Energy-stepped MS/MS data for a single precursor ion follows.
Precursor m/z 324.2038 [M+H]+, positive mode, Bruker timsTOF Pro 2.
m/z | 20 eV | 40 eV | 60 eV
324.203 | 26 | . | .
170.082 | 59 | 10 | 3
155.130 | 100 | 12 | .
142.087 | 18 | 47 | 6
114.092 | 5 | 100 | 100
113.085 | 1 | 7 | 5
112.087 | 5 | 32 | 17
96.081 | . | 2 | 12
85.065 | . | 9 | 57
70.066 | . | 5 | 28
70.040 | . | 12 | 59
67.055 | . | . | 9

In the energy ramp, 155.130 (C7H15N4+) starts as the base peak and 114.092 (C6H12NO+) ends as it.
Formula: C15H25N5O3
Smiles: CC(C)n1cnnc1CN(C)C(=O)CN1CCCCC(O)C1=O
